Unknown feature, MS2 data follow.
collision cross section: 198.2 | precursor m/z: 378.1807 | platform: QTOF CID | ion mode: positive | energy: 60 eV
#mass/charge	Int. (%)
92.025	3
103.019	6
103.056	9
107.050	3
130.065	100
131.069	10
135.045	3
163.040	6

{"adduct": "[M+H]+", "formula": "C22H23N3O3", "smiles": "COC(=O)c1ccc(C(=O)N2CCN(Cc3cc4ccccc4[nH]3)CC2)cc1"}
